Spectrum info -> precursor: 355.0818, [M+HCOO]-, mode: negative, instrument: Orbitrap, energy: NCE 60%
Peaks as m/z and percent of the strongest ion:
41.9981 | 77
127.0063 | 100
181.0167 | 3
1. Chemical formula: C13H15ClN4O3
2. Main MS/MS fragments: 181.0167 C8H6ClN2O-; 127.0063 C5H4ClN2-; 41.9981 CNO-
3. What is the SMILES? CC(C)N1C(=O)CC(NC(=O)Nc2cncc(Cl)c2)C1=O
